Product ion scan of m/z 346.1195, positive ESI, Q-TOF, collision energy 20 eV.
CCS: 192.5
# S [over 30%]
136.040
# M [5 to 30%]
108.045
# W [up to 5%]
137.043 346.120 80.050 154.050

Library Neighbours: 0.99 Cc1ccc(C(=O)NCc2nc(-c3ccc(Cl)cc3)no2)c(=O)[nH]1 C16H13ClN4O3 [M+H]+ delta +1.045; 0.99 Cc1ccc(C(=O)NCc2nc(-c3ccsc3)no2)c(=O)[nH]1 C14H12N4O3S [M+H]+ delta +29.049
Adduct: [M+H]+
Neutral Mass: 345.1113
Formula: C20H15N3O3
Fragments: 136.040 C7H6NO2+; 108.045 C6H6NO+
Name: N-[3-(4-cyanophenoxy)phenyl]-5-cyclopropyl-1,3-oxazole-4-carboxamide
Smiles: N#Cc1ccc(Oc2cccc(NC(=O)c3ncoc3C3CC3)c2)cc1
